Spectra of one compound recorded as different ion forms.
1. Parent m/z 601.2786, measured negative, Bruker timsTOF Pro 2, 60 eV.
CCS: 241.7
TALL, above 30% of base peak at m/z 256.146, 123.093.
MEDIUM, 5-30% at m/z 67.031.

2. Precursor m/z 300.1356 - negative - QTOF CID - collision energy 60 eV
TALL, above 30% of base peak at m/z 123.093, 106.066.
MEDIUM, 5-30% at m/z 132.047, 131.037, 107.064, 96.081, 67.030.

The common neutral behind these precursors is 301.1429 from 601.2786 as [2M-H]-, 301.1429 from 300.1356 as [M-H]-.
Composition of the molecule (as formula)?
C16H19N3O3
What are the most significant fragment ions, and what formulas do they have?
from the [M-H]- precursor, 132.047 C8H6NO-; 123.093 C7H11N2-; 107.064 C6H7N2-; 106.066 C7H8N-; 67.030 C3H3N2-
Structure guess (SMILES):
CC(C)Cn1cc(C(=O)Nc2ccccc2CC(=O)O)cn1
